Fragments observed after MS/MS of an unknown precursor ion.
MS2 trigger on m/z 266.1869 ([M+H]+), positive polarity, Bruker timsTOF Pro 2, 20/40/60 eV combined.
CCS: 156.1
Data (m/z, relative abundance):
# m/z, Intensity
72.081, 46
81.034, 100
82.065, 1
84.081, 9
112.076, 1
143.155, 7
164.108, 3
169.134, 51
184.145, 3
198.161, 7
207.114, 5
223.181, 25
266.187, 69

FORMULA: C14H23N3O2
SMILES: CCN(C)CC1CCN(C(=O)NCc2ccco2)C1
